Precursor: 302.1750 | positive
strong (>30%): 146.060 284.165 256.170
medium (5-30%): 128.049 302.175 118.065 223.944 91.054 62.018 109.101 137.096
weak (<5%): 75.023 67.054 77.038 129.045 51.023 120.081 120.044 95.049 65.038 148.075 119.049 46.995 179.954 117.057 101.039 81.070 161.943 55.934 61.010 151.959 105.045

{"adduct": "[M+H]+", "neutral_mass": "301.1678", "formula": "C18H23NO3", "diagnostic_ions": "91.054 = benzyl/tropylium, 77.038 = phenyl", "class": "Organoheterocyclic compounds / Indoles and derivatives", "smiles": "CC1(C(=O)O)CCC(C(=O)N2CCc3ccccc32)C1(C)C", "instrument": "Orbitrap ID-X, MSn scans merged into one pseudo-MS2", "collision_energy": "NCE 20/30/40/60 merged"}
